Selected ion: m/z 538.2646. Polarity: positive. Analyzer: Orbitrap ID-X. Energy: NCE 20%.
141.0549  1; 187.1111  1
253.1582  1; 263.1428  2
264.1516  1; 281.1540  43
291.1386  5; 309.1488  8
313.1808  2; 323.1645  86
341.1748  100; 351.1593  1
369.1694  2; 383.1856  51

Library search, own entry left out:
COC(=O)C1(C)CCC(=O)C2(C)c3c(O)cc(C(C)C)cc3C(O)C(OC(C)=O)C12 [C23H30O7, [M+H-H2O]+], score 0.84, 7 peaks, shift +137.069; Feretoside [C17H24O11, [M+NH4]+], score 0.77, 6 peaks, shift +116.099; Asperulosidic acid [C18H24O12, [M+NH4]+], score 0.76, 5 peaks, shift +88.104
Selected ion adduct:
[M+NH4]+
Exact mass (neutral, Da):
520.2308
Possible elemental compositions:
C27H36O10 (-0.1 ppm), C20H42ClN2O9P (-1.7 ppm), C26H31F3N4O4 (+2.0 ppm), C20H34ClFN8O5 (-3.3 ppm), C18H41N4O9PS (-4.6 ppm); 167 CHNOPSFCl formulas within 5 ppm
What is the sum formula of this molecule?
C27H36O10
Looking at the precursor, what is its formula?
C27H40NO10+
Q: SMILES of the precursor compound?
COC(=O)C1(C)C(OC(C)=O)CC(OC(C)=O)C2(C)c3c(O)cc(C(C)C)cc3C(O)C(OC(C)=O)C12
